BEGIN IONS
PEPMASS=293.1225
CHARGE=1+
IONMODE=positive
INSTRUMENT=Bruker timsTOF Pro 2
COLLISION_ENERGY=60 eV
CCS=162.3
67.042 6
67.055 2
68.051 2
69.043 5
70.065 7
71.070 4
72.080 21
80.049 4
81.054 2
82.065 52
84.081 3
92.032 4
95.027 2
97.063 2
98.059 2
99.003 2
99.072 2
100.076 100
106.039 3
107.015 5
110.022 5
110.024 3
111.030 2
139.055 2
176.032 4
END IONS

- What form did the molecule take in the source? [M+H]+
- Neutral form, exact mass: 292.1147
- Write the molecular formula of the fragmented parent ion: C11H16F3N4O2+
- Formula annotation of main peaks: 100.076 C5H10NO+; 82.065 C5H8N+; 72.080 C4H10N+; 70.065 C4H8N+; 67.042 C4H5N+
- Which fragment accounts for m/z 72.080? C4H10N+
- Name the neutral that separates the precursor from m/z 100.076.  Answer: C6H6F3N3O
- Determine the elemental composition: C11H15F3N4O2
- Ring/double-bond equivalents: 5
- What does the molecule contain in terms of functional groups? amide, secondary amine, morpholine, pyrazole, trifluoromethyl
- Structure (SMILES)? CC1OCCNC1C(=O)Nc1cnn(CC(F)(F)F)c1
